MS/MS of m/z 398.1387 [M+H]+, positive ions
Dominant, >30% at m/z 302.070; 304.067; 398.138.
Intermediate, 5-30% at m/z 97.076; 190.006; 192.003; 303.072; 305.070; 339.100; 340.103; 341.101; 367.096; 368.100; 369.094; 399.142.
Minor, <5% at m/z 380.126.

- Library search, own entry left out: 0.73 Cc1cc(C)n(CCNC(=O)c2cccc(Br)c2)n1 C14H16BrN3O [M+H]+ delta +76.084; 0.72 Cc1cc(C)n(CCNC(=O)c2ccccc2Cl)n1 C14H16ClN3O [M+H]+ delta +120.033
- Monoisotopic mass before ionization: 397.1306
- Formulas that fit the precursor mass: C25H19NO4 (0.0 ppm), C20H20ClN5O2 (+2.2 ppm), C14H21F6NO5 (-2.4 ppm), C16H18F3N7S (+4.5 ppm), C10H23F4N7OS2 (-6.9 ppm); 136 CHNOPSFCl formulas within 10 ppm
- Neutral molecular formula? C20H20ClN5O2
- Which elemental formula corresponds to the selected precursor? C20H21ClN5O2+
- What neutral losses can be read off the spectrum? H2O (water) to 380.126; CH5N (methylamine) to 367.096
- SMILES: C1C(=O)N(C)C(c2cnn(C)c2C)C1NC(=O)c1c(Cl)ccc2ccncc12
- Which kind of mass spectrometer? Bruker timsTOF Pro 2
- Which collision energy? 20 eV
- CCS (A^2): 191.0
